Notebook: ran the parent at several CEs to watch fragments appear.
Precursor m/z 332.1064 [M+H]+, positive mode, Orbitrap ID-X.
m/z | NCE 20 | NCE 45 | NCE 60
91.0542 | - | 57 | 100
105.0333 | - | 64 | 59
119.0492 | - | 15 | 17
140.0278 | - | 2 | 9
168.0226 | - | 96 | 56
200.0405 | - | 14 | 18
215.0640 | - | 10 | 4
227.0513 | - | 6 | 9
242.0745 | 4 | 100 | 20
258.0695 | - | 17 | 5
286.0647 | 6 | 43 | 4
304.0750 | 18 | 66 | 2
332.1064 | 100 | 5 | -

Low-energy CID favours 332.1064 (C16H18N3O3S+), whereas high-energy CID favours 91.0542 (C7H7+).
FRAGMENTS	304.0750 C14H14N3O3S+, 286.0647 C14H12N3O2S+, 258.0695 C13H12N3OS+, 242.0745 C13H12N3S+, 168.0226 C6H6N3OS+, 119.0492 C8H7O+, 105.0333 C7H5O+, 91.0542 C7H7+
FORMULA	C16H17N3O3S
SMILES	n1c(SC)ncc(C(=O)OCC)c1NCC(=O)c1ccccc1
NAME	ethyl 2-(methylsulfanyl)-4-[(2-oxo-2-phenylethyl)amino]-5-pyrimidinecarboxylate
